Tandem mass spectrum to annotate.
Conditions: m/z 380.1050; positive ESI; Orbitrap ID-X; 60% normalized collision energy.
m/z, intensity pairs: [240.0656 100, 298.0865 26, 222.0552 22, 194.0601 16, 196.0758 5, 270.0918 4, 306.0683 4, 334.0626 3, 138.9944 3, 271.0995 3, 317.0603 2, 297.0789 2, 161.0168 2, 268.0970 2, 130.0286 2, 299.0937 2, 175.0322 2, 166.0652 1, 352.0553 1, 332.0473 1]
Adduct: [M+H]+
Neutral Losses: C2H6O (ethanol) to 334.0626
Formula: C22H18ClNO3
Smiles: CCOC(=O)C1=C(C)NC2=C(C(=O)c3ccccc32)C1c1cccc(Cl)c1
